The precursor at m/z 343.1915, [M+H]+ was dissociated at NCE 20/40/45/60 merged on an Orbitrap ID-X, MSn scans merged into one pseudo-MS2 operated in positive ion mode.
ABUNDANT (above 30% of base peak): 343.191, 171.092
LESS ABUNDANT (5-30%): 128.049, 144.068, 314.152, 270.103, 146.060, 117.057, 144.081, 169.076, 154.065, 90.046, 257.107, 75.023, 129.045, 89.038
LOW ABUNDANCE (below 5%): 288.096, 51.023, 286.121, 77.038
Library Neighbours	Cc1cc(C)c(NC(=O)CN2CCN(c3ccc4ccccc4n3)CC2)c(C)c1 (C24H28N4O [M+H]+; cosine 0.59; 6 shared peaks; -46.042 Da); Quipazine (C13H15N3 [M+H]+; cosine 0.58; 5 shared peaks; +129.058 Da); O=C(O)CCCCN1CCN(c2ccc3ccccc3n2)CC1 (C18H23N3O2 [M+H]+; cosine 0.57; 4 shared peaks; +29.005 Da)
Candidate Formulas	C18H27FO5 (-0.1 ppm), C12H20F2N10 (+0.5 ppm), C16H29F3O2S (+0.5 ppm), C22H22N4 (-0.7 ppm); 22 CHNOPSFCl formulas within 5 ppm
Formula	C22H22N4
Smiles	CCn1c(=NN=c2ccc3ccccc3n2CC)ccc2ccccc21
